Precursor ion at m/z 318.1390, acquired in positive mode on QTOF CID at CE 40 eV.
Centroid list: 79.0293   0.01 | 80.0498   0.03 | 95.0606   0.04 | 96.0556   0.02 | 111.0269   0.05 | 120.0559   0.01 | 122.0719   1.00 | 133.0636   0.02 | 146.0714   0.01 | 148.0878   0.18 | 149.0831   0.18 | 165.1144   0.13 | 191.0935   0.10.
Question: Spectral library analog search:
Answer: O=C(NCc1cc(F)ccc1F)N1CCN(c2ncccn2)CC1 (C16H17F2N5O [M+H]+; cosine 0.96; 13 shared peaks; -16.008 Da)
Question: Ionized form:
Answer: [M+H]+
Question: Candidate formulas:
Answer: C15H19N5OS (+2.2 ppm), C14H24ClN3OS (-3.6 ppm), C16H20N3O2P (+7.6 ppm); 41 CHNOPSFCl formulas within 10 ppm
Question: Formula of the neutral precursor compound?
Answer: C15H19N5OS
Question: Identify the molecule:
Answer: 4-(pyrimidin-2-yl)-N-[2-(thiophen-2-yl)ethyl]piperazine-1-carboxamide
Question: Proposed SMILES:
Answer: O=C(NCCc1cccs1)N1CCN(c2ncccn2)CC1
